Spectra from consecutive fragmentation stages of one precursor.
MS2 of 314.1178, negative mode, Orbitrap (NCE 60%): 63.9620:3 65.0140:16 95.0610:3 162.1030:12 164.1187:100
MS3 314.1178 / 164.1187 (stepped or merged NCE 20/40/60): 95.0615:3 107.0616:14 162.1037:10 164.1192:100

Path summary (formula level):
C13H20N3O4S-, minus C4H6O4S gives C9H14N3-
What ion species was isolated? [M-H]-. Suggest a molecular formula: C13H21N3O4S. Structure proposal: c1(C(=O)O)nc(C2CCCN(S(=O)(=O)CCC)C2)[nH]c1C. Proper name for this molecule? 4-methyl-2-[1-(propane-1-sulfonyl)piperidin-3-yl]-1H-imidazole-5-carboxylic acid.
